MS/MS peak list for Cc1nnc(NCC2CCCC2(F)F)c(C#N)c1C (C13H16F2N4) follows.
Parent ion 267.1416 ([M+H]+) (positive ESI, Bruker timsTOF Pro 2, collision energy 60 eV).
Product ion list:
m/z=91.030 | height=100
m/z=161.083 | height=99 | annotation=C8H9N4+
m/z=77.039 | height=85 | annotation=C6H5+
m/z=134.072 | height=77 | annotation=C7H8N3+
m/z=133.064 | height=54 | annotation=C7H7N3+
m/z=105.045 | height=47 | annotation=C6H5N2+
m/z=93.045 | height=46
m/z=79.055 | height=31 | annotation=C6H7+
m/z=117.045 | height=25 | annotation=C7H5N2+
m/z=90.034 | height=22 | annotation=C6H4N+
m/z=149.083 | height=20 | annotation=C7H9N4+
m/z=80.050 | height=19
m/z=132.056 | height=19 | annotation=C7H6N3+
m/z=107.061 | height=17 | annotation=C6H7N2+
m/z=78.035 | height=13
m/z=79.030 | height=12
m/z=120.056 | height=12 | annotation=C6H6N3+
m/z=92.050 | height=11 | annotation=C6H6N+
m/z=118.040 | height=8 | annotation=C6H4N3+
m/z=93.058 | height=6
Ion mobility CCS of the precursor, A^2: 158.9
